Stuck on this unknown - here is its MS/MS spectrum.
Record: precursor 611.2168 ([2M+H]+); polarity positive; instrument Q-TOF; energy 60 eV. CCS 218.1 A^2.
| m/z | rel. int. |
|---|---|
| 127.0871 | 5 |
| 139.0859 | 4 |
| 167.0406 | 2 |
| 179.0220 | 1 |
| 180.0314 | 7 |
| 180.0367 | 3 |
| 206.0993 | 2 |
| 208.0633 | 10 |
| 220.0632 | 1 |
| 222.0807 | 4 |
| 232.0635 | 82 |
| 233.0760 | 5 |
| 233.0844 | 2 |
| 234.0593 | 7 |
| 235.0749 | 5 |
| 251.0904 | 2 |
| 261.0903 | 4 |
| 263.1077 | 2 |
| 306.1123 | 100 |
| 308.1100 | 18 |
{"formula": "C14H16ClN5O", "smiles": "Cc1c(Cl)cnc(N2CCC3C(C2)NC(=O)N3C)c1C#N"}
